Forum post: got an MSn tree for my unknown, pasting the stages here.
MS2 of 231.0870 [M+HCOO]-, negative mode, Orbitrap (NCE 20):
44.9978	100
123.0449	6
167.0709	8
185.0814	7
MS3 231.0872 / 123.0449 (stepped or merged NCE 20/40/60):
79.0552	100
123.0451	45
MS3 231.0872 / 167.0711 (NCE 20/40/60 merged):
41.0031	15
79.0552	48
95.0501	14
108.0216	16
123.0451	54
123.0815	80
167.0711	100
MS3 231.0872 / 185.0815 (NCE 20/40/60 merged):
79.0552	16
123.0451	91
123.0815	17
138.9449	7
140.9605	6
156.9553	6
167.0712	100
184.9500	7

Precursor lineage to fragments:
C10H15O6-, minus C3H8O4 gives C7H7O2-
C10H15O6-, minus CH4O3 gives C9H11O3-
C10H15O6-, minus CH2O2 gives C9H13O4-
Question: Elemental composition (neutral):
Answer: C9H14O4
Question: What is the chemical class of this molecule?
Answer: Dihydrofurans / Furanones
Question: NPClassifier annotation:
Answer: Polyketides; Linear polyketides; Acetogenins
Question: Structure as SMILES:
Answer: CC(O)CC1=CC(C(C)O)OC1=O
